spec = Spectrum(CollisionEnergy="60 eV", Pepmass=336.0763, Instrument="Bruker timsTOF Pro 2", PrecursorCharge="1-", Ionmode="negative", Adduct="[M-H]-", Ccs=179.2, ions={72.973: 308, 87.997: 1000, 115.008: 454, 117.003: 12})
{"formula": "C15H16ClN3O4", "groups": "carboxylic acid; amide; benzene ring; pyrazole; aryl chloride", "smiles": "CN(Cc1ccc(OCC(=O)O)cc1)C(=O)c1c(Cl)cnn1C", "name": "2-(4-{[1-(4-chloro-1-methyl-1H-pyrazol-5-yl)-N-methylformamido]methyl}phenoxy)acetic acid"}
